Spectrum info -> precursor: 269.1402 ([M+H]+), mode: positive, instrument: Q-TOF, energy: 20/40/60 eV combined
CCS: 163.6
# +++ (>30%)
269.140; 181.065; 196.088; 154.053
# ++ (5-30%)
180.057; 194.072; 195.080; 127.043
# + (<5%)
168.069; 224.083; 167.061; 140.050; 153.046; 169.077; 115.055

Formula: C15H16N4O
Smiles: Cc1cccc2c(NCC(=O)N(C)C)c(C#N)cnc12
Name: 2-[(3-cyano-8-methylquinolin-4-yl)amino]-N,N-dimethylacetamide
